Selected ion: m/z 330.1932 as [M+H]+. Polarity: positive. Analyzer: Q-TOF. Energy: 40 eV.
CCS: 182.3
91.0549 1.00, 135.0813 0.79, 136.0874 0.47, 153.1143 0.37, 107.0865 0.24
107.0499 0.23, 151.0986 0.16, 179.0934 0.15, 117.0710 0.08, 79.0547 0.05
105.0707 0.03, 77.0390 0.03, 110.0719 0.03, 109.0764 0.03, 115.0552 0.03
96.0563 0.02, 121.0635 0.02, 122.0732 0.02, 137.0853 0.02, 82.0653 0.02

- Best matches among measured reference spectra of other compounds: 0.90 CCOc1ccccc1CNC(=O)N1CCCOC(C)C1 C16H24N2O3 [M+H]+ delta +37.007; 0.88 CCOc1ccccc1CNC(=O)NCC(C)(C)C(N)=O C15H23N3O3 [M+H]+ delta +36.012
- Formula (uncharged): C17H23N5O2
- Precursor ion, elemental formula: C17H24N5O2+
- Fragment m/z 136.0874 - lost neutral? C10H14N2O2
- Fingerprint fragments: 91.0549 = benzyl/tropylium, 77.0390 = phenyl
- Which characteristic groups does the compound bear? urea; benzene ring; piperidine
- What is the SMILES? CCOc1ccccc1CNC(=O)N1CCC(c2nnc[nH]2)CC1
